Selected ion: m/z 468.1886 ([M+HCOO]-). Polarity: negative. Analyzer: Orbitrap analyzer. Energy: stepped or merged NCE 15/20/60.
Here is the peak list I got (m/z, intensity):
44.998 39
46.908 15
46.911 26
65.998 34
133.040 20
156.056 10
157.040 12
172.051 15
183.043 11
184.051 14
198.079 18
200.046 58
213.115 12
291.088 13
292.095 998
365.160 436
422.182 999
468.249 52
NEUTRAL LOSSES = CH2O2 (formic acid from the adduct) to 422.182
FORMULA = C22H25N5O4
GROUPS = alcohol; urea; pyridine
SMILES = Cc1cncc(Oc2cc(NC(=O)NC)ncc2-c2ccc(OCC(C)(C)O)nc2)c1
